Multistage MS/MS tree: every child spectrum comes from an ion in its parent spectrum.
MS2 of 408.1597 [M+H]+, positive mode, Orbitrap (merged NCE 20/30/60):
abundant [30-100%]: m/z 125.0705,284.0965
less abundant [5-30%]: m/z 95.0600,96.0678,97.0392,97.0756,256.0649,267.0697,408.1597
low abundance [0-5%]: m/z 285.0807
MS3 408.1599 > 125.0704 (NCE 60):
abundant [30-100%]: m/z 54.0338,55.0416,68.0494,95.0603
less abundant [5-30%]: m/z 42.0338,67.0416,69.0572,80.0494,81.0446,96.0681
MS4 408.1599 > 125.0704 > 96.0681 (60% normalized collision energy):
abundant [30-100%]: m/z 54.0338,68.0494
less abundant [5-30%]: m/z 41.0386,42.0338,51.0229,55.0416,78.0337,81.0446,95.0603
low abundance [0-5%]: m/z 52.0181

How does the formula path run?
C20H22N7OS+ -(C14H13N5S)-> C6H9N2O+ -(CHO)-> C5H8N2+
Q: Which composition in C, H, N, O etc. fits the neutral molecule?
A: C20H21N7OS
Q: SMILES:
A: Cn1cc(C(CO)Nc2nc(-c3cnccn3)nc3sc4c(c23)CCCC4)cn1
